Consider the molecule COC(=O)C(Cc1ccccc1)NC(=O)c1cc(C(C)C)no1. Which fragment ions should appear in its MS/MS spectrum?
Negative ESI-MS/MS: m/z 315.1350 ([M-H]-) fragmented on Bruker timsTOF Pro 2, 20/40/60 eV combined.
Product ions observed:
> 30 %: 189.0432 [C10H7NO3-],204.0661 [C11H10NO3-]. 5–30 %: 116.0503 [C8H6N-],204.0713,148.0624. ≤ 5 %: 315.1402.
